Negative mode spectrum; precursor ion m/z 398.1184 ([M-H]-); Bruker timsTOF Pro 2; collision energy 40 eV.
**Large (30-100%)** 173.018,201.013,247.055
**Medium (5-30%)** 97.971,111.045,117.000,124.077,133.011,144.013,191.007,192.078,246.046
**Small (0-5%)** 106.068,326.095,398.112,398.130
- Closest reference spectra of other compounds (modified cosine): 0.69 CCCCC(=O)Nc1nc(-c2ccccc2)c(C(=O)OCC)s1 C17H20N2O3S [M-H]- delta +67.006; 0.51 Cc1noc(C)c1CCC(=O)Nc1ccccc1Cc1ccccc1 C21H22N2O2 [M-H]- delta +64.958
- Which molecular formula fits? C20H21N3O4S
- Identify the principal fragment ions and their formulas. 326.095 C17H16N3O2S-, 246.046 C12H10N2O2S-, 201.013 C10H5N2OS-, 173.018 C9H5N2S-, 124.077 C7H10NO-
- In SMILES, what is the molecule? CCOC(=O)c1sc(NC(=O)c2c(C)noc2C(C)C)nc1-c1ccccc1
